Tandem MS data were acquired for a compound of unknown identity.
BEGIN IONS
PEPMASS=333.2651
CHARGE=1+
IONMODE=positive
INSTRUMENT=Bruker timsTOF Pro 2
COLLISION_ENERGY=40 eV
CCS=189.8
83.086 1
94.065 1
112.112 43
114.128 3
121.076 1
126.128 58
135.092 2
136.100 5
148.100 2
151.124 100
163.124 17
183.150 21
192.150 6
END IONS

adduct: [M+H]+
neutral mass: 332.2576
precursor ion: C19H33N4O+
formula: C19H32N4O
smiles: C1C(C)CC(C)CN1C(=O)CN1CCc2c(nc(C(C)C)n2C)C1
